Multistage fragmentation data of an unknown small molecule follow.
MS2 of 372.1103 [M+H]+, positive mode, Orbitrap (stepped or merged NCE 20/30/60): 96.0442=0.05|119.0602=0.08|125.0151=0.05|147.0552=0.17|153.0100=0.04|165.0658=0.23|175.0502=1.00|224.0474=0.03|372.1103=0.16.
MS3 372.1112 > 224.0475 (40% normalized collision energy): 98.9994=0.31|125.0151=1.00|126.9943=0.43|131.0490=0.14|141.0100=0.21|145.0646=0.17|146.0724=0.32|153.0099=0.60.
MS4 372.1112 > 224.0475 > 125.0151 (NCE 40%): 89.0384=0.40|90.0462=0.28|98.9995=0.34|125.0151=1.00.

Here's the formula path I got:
C19H19ClN3O3+ -(C8H8N2O)-> C11H11ClNO2+ -(C4H5NO2)-> C7H6Cl+
Q: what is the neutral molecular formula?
C19H18ClN3O3
What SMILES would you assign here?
Cn1c(=O)[nH]c2cc(C(=O)N3CCC(Oc4ccccc4Cl)C3)ccc21
